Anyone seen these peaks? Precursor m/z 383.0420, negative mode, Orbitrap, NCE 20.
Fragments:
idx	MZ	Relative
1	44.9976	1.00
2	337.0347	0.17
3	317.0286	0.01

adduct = [M+HCOO]-
formula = C16H10ClF3N2O
smiles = O=C(c1nc(Cc2ccc(Cl)cc2)n2ccccc12)C(F)(F)F
